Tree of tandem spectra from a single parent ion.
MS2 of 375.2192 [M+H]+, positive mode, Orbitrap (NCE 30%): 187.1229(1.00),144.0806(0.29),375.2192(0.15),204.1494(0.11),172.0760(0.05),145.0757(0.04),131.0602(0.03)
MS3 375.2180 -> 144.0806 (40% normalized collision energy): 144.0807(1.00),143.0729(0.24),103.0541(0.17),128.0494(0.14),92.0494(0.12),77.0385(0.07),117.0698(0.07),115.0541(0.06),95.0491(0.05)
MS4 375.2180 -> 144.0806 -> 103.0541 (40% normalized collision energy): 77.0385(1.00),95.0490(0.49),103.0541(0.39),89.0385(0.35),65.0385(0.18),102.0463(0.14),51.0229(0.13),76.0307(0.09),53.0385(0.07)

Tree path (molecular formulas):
C23H27N4O+ -(C13H17N3O)-> C10H10N+ -(C2H3N)-> C8H7+
- Provide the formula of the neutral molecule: C23H26N4O
- Inferred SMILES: CC(C)CC(NC(=O)Cc1cn(C)c2ccccc12)c1nc2ccccc2[nH]1
